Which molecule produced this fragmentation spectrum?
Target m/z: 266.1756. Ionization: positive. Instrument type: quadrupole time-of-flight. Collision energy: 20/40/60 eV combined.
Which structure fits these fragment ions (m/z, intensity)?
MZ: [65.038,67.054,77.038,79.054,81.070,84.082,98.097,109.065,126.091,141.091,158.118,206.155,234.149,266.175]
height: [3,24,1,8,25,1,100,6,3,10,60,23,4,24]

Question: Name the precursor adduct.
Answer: [M+H]+
Question: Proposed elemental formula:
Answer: C15H23NO3
Question: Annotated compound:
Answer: methyl 1-[2-(cyclopent-2-en-1-yl)acetamido]cyclohexane-1-carboxylate
Question: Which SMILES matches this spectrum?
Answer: COC(=O)C1(NC(=O)CC2C=CCC2)CCCCC1
